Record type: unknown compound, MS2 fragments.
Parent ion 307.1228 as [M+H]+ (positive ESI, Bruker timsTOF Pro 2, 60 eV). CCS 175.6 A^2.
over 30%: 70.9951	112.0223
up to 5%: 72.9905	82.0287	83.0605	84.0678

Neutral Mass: 306.1150
Precursor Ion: C14H19N4O2S+
Fragments: 112.0223 C5H6NS+; 84.0678 C4H8N2+; 82.0287 C4H4NO+
Formula: C14H18N4O2S
Rdbe: 8
Groups: amide, tertiary amine, piperazine, thiazole
Smiles: Cc1cc(C(=O)N2CCN(Cc3csc(C)n3)CC2)on1
Name: 1-(3-methyl-1,2-oxazole-5-carbonyl)-4-[(2-methyl-1,3-thiazol-4-yl)methyl]piperazine
